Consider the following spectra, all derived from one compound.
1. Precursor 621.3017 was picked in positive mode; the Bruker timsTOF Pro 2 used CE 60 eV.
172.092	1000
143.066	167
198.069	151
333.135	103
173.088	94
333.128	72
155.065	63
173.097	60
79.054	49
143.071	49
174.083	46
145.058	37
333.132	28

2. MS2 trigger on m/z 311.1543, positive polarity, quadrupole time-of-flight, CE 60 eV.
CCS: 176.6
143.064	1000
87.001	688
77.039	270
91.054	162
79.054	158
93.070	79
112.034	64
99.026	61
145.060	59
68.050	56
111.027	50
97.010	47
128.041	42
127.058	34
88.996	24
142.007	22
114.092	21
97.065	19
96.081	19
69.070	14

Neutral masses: 310.1472 from 621.3017 as [2M+H]+, 310.1470 from 311.1543 as [M+H]+.
{"formula": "C14H22N4O2S", "fragments": "from the [M+H]+ precursor, 143.064 C6H11N2S+; 87.001 C2H3N2S+; 79.054 C6H7+; 77.039 C6H5+; 68.050 C4H6N+", "name": "3-[(5-tert-butyl-1,3,4-thiadiazol-2-yl)methyl]-1-{7-oxabicyclo[2.2.1]heptan-2-yl}urea", "smiles": "CC(C)(C)c1nnc(CNC(=O)NC2CC3CCC2O3)s1"}
